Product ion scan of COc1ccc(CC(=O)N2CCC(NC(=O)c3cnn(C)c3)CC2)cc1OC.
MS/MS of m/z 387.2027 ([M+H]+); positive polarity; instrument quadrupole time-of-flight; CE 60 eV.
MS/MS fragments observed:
strong (>30%): 109.040 151.076
medium (5-30%): 107.049
weak (<5%): 108.057 91.055 135.044 84.081 82.029 106.042
